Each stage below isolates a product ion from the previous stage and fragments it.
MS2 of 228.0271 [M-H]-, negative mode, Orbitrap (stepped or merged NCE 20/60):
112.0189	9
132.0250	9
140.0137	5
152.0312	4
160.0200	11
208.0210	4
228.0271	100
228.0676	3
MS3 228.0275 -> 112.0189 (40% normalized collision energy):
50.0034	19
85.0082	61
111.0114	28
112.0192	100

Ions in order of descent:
C10H5F3NO2- -(C2H3F3O2)-> C8H2N-
formula: C10H6F3NO2
class: Coumarins and derivatives
smiles: Nc1ccc2c(C(F)(F)F)cc(=O)oc2c1
